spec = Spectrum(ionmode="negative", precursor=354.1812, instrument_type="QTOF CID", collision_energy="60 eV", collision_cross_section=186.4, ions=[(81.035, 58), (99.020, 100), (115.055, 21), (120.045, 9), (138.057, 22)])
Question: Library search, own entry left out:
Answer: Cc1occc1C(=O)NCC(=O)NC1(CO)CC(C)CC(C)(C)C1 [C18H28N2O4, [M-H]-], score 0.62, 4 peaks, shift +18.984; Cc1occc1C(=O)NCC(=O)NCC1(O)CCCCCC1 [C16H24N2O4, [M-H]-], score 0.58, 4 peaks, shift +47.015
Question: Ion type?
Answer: [M-H]-
Question: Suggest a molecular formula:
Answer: C20H25N3O3
Question: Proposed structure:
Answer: Cc1occc1C(=O)NCC(=O)NCC1(N(C)C)Cc2ccccc2C1
